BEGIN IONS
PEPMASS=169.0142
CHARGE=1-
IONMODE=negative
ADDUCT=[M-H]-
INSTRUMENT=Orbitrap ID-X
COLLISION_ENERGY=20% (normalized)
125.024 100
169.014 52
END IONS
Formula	C7H6O5
Fragments	125.024 C6H5O3-
Groups	carboxylic acid; phenol; benzene ring
Name	Gallic acid
Smiles	O=C(O)c1cc(O)c(O)c(O)c1
Reported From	Vitis vinifera, Camellia sinensis, Terminalia chebula, Rhodiola rosea and others
